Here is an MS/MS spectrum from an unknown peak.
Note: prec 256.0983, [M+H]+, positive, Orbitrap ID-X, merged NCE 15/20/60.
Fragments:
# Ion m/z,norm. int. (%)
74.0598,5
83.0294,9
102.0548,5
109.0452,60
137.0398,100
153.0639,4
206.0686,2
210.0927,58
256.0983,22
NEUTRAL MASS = 255.0907
PRECURSOR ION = C12H15FNO4+
FRAGMENTS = 210.0927 C11H13FNO2+; 137.0398 C8H6FO+; 109.0452 C7H6F+; 102.0548 C4H8NO2+; 74.0598 C3H8NO+
NEUTRAL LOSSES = CH2O2 (formic acid (or H2O + CO)) to 210.0927
DIAGNOSTIC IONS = 109.0452 = fluorobenzyl
FORMULA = C12H14FNO4
RDBE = 6
GROUPS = carboxylic acid; amide; alcohol; benzene ring; aryl fluoride
SMILES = Cc1ccc(F)c(C(=O)NCC(C)(O)C(=O)O)c1
